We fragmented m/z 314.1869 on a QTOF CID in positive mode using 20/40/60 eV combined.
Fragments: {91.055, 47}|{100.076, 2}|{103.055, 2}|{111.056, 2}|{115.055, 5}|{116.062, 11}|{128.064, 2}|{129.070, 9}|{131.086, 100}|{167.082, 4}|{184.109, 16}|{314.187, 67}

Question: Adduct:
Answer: [M+H]+
Question: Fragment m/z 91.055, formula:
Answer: C7H7+
Question: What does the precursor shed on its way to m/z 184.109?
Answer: C10H10
Question: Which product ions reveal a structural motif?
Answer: 91.055 = benzyl/tropylium
Question: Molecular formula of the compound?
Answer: C18H23N3O2
Question: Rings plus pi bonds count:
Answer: 9
Question: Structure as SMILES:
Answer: C(NC1CCc2ccccc2C1)C1CCC(c2nc(C)no2)O1
